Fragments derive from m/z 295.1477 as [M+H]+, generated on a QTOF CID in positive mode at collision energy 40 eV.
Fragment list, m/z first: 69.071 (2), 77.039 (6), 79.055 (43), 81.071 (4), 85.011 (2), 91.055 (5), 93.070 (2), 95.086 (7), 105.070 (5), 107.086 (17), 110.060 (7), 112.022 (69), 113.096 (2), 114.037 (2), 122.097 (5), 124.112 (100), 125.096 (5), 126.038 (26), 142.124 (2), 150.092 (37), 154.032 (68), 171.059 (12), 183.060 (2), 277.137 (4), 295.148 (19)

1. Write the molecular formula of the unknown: C15H22N2O2S
2. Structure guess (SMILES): c1nc(C)c(CCC(=O)N2CCC(O)C23CCCC3)s1
3. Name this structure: 1-{4-hydroxy-1-azaspiro[4.4]nonan-1-yl}-3-(4-methyl-1,3-thiazol-5-yl)propan-1-one
